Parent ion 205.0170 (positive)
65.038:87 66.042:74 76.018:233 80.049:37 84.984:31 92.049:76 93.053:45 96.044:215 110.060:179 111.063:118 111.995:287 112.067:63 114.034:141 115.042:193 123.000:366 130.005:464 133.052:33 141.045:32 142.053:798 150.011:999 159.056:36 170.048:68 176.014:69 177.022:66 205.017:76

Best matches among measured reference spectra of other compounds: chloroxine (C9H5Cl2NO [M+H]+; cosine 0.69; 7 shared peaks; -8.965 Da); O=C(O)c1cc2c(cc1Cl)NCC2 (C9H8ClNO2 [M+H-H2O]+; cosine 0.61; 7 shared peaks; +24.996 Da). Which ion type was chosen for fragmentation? [M+H-H2O]+. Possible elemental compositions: C5H4F2N4O4 (+1.0 ppm), C6H8FN2O4P (-1.3 ppm), C7H10O6S (+2.2 ppm), C10H7ClN2O2 (+3.1 ppm); 9 CHNOPSFCl formulas within 5 ppm. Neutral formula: C10H7ClN2O2. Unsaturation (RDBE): 8. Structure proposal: O=C(O)c1cccn1-c1ncccc1Cl. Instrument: Orbitrap ID-X. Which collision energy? NCE 60%.
